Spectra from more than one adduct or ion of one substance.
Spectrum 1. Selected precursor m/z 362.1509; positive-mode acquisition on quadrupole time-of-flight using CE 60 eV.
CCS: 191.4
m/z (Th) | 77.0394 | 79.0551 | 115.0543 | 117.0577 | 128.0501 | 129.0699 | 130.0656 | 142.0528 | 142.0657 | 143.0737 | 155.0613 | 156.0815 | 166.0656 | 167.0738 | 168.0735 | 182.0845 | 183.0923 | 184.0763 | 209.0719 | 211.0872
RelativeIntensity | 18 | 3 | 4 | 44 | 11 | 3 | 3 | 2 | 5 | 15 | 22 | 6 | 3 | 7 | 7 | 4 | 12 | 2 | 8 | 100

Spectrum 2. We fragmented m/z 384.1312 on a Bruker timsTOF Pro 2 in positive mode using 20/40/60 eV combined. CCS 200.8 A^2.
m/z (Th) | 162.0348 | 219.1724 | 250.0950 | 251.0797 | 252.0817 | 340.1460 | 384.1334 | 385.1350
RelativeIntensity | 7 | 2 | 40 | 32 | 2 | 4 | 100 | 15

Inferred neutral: 361.1436 from 362.1509 as [M+H]+; 361.1420 from 384.1312 as [M+Na]+
1. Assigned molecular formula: C21H19N3O3
2. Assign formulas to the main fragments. from the [M+Na]+ precursor, 340.1460 C20H19N3NaO+; 250.0950 C13H13N3NaO+
3. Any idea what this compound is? 2-phenyl-2-({1-phenyl-1H,4H,5H,6H-cyclopenta[c]pyrazol-3-yl}formamido)acetic acid
4. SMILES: O=C(NC(C(=O)O)c1ccccc1)c1nn(-c2ccccc2)c2c1CCC2
